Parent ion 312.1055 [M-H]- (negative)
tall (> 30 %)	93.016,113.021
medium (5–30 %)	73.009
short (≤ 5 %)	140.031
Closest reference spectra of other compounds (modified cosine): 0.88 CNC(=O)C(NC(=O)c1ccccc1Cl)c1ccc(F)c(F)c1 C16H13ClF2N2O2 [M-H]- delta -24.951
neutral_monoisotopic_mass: 313.1126
Chemical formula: C15H17F2NO4
SMILES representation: O=C(O)CCN(Cc1ccc(F)c(F)c1)C(=O)C1CCCO1
Which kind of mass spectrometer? Bruker timsTOF Pro 2
CE: 60 eV
CCS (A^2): 173.7
